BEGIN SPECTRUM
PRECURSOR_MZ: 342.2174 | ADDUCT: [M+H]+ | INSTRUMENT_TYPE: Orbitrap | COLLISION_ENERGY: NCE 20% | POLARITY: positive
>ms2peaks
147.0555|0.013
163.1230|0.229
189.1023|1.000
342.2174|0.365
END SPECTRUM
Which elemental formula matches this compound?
C20H27N3O2
Report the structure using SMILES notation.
O=C(Nc1ccccc1N1CCCC1)NC1C2CCOC2C12CCC2
